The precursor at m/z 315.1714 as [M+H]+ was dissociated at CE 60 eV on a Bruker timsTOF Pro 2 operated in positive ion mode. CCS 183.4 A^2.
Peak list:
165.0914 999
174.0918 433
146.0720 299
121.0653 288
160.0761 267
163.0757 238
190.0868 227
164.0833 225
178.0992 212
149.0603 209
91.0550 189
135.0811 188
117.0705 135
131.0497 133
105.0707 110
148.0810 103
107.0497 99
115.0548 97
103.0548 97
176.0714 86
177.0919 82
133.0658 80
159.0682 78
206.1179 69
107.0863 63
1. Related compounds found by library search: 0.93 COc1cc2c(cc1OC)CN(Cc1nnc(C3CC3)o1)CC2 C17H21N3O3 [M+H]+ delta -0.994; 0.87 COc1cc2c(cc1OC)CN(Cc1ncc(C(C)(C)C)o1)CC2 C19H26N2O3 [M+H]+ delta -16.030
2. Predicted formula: C18H22N2O3
3. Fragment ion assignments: 174.0918 C11H12NO+, 165.0914 C10H13O2+, 146.0720 C10H10O+
4. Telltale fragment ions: 121.0653 = methoxybenzyl, 91.0550 = benzyl/tropylium
5. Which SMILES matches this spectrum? COc1cc2c(cc1OC)CN(Cc1ncc(C3CC3)o1)CC2
